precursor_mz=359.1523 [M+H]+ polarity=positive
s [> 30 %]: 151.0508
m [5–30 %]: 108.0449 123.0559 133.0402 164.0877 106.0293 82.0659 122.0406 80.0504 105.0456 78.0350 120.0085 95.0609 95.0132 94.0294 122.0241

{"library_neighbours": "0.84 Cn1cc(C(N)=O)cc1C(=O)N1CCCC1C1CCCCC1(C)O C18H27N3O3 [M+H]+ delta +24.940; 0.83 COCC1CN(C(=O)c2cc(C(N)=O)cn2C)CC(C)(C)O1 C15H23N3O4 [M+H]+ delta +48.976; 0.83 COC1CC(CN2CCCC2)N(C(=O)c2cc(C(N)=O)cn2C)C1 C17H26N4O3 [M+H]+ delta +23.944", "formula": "C18H19FN4O3", "precursor_ion": "C18H20FN4O3+", "fragments": "164.0877 C10H11FN+, 133.0402 C7H5N2O+, 123.0559 C6H7N2O+, 108.0449 C6H6NO+, 106.0293 C6H4NO+", "groups": "amide, lactam, benzene ring, aryl fluoride", "name": "N2-[1-(2-fluorophenyl)-2-oxopiperidin-3-yl]-1-methyl-1H-pyrrole-2,4-dicarboxamide", "smiles": "Cn1cc(C(N)=O)cc1C(=O)NC1CCCN(c2ccccc2F)C1=O", "instrument": "Bruker timsTOF Pro 2", "collision_energy": "60 eV", "ccs": "188.3"}
